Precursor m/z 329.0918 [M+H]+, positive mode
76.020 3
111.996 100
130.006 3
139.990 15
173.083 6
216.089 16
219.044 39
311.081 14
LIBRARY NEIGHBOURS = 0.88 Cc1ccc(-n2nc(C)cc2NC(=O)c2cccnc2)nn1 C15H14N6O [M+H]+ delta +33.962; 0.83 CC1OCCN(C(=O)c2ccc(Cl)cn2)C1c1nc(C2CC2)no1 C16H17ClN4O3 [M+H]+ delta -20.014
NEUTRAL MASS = 328.0839
CANDIDATE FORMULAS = C15H13ClN6O (+1.8 ppm), C8H15F2N6O4P (-4.6 ppm), C17H19ClF2S (-5.7 ppm), C10H19ClFN4O3P (-6.7 ppm), C17H22Cl2S (+7.9 ppm); 84 CHNOPSFCl formulas within 10 ppm
FORMULA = C15H13ClN6O
FRAGMENTS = 219.044 C10H8ClN4+; 216.089 C10H10N5O+; 111.996 C5H3ClN+
RDBE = 12
SMILES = Cc1ccc(-n2nc(C)cc2NC(=O)c2ccc(Cl)cn2)nn1
INSTRUMENT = Bruker timsTOF Pro 2
COLLISION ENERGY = 40 eV
CCS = 175.8
